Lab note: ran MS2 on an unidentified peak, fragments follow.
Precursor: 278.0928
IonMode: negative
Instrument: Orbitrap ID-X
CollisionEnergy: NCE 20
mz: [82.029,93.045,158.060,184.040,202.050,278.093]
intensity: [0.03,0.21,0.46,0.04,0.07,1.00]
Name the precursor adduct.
[M-H]-
MolecularFormula:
C16H13N3O2
Predicted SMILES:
Cc1onc(-c2ccccc2)c1C(=O)Nc1ccncc1
Which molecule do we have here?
5-methyl-3-phenyl-N-(pyridin-4-yl)-1,2-oxazole-4-carboxamide
